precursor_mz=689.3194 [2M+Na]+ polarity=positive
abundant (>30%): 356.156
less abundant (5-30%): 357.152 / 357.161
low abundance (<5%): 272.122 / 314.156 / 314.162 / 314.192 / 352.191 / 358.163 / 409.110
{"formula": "C18H21F2N3O", "groups": "amide; benzene ring; pyrrolidine; pyrazole", "smiles": "Cc1ccc(C2CC(C)N(C(=O)c3ccnn3CC(F)F)C2)cc1", "instrument": "Bruker timsTOF Pro 2", "collision_energy": "20/40/60 eV combined", "ccs": "280.4"}
